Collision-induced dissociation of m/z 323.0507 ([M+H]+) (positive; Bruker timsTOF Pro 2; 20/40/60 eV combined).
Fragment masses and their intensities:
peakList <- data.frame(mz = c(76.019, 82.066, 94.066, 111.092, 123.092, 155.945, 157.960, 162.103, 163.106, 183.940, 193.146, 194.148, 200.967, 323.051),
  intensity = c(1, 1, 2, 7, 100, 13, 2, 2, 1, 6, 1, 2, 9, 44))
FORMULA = C13H15BrN4O
SMILES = Cc1nn(C)c(C)c1CNC(=O)c1cncc(Br)c1
